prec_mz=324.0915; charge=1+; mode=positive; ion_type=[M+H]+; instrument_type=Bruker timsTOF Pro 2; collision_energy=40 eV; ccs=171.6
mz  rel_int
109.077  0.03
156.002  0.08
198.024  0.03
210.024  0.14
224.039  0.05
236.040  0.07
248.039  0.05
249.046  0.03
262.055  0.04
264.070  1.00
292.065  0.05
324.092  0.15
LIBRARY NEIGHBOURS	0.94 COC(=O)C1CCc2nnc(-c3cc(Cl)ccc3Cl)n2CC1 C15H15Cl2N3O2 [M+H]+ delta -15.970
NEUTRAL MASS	323.0837
CANDIDATE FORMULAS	C15H15ClFN3O2 (+1.7 ppm), C14H15FN3O3P (+2.2 ppm), C9H16F3NO8 (+4.4 ppm), C11H11ClFN9 (+10.0 ppm); 64 CHNOPSFCl formulas within 10 ppm
FORMULA	C15H15ClFN3O2
PRECURSOR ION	C15H16ClFN3O2+
FRAGMENTS	292.065 C14H12ClFN3O+; 264.070 C13H12ClFN3+; 248.039 C12H8ClFN3+; 236.040 C11H8ClFN3+; 210.024 C9H6ClFN3+
SMILES	COC(=O)C1CCc2nnc(-c3ccc(Cl)cc3F)n2CC1
